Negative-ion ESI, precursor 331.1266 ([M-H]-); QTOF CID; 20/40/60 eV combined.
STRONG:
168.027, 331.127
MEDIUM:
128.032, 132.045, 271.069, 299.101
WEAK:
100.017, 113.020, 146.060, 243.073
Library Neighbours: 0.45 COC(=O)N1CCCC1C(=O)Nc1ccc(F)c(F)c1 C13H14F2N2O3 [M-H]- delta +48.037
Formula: C18H18F2N2O2
Rdbe: 10
Smiles: COc1cccc2c1N(CC(=O)Nc1cc(F)cc(F)c1)CCC2
